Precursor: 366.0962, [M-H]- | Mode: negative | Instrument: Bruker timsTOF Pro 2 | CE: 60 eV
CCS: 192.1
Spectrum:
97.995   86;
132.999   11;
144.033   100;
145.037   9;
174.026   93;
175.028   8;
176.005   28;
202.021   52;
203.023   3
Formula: C16H21N3O3S2
Name: 4-(dipropylsulfamoyl)-N-(1,3-thiazol-2-yl)benzamide
Smiles: CCCN(CCC)S(=O)(=O)c1ccc(C(=O)Nc2nccs2)cc1
